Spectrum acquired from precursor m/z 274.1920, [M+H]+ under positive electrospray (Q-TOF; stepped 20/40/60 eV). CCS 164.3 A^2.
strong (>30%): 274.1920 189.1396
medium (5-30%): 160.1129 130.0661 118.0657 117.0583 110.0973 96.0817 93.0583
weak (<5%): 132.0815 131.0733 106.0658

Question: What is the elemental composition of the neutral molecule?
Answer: C16H23N3O
Question: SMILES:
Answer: C1CC(CCc2ccccn2)N(CC(=O)NC2CC2)C1
